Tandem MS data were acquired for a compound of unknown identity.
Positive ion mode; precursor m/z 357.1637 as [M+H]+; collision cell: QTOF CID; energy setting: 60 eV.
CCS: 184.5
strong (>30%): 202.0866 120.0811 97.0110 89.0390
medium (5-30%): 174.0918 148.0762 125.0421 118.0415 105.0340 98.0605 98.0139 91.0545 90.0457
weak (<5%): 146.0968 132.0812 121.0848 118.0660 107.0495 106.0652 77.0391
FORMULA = C20H24N2O2S
SMILES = CC(Cc1ccsc1)N(C)C(=O)c1ccc(CN2CCCC2=O)cc1
